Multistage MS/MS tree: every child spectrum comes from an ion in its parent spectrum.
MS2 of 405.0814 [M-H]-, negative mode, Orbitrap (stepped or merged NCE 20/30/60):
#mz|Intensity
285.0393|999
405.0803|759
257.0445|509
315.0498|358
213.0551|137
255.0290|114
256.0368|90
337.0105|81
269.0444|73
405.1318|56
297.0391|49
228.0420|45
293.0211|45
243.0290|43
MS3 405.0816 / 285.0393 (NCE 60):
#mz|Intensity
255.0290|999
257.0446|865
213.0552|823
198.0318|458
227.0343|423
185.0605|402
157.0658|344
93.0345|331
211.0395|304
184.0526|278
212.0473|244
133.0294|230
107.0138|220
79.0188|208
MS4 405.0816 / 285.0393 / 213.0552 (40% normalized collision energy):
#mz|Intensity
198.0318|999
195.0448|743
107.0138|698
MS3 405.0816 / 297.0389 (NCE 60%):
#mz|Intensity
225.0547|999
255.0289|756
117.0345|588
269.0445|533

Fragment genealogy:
C19H17O10-, minus C4H8O4 gives C15H9O6-, minus C2O3 gives C13H9O3-
C19H17O10-, minus C3H8O4 gives C16H9O6-
formula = C19H18O10
class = 1-benzopyrans
np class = Shikimates and Phenylpropanoids > Xanthones
name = Lancerin
smiles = O=c1c2cc(O)ccc2oc2c(C3OC(CO)C(O)C(O)C3O)c(O)cc(O)c12
reported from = Polygala tenuifolia, Polygala caudata, among others
